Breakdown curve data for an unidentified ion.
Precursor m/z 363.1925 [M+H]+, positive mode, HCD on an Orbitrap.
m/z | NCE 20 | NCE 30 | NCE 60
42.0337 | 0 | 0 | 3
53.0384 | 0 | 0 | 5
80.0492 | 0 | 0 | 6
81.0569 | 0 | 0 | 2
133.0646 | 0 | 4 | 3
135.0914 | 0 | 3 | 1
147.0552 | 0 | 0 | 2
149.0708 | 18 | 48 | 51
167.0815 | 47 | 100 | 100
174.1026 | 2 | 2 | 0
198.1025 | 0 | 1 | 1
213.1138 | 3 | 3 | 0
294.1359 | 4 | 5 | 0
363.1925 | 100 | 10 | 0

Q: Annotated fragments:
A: 149.0708 C8H9N2O+
Q: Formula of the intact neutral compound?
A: C20H22N6O
Q: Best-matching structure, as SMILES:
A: Cn1nc(C(=O)Nc2nc3ccccc3nc2N2CCCC2)cc1C1CC1
